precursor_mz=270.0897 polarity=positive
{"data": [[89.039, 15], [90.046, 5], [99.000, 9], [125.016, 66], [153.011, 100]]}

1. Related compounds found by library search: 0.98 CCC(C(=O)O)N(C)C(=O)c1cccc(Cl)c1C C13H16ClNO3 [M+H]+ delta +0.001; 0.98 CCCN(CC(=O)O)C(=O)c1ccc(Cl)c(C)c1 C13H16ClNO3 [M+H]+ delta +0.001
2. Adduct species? [M+H]+
3. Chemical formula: C13H16ClNO3
4. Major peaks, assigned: 153.011 C8H6ClO+, 125.016 C7H6Cl+, 89.039 C7H5+
5. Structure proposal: Cc1c(Cl)cccc1C(=O)NC(C(=O)O)C(C)C
6. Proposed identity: (2S)-2-[(3-chloro-2-methylphenyl)formamido]-3-methylbutanoic acid
7. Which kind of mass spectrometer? Bruker timsTOF Pro 2
8. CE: stepped 20/40/60 eV
9. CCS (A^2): 228.1
